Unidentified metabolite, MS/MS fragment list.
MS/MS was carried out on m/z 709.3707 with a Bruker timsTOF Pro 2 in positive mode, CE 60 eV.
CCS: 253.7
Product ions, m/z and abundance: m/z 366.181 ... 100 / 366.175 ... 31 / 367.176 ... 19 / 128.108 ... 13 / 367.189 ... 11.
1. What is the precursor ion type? [2M+Na]+
2. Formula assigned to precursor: C38H50N6NaO6+
3. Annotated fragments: 128.108 C7H14NO+
4. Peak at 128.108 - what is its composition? C7H14NO+
5. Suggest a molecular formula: C19H25N3O3
6. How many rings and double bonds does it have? 9
7. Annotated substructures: amide, methoxy, tertiary amine, benzene ring, pyrrolidine
8. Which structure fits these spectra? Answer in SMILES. COC1CC(CN(C)C(=O)c2nc(C)oc2-c2ccccc2)N(C)C1
